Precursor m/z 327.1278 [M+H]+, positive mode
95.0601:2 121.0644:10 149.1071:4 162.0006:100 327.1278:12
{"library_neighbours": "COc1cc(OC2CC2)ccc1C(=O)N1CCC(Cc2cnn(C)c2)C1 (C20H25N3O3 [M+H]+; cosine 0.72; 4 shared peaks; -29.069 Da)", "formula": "C17H18N4OS", "smiles": "Cn1cc(C2CCCN(C(=O)c3ccc4ncsc4c3)C2)cn1", "instrument": "Orbitrap ID-X", "collision_energy": "30% (normalized)"}
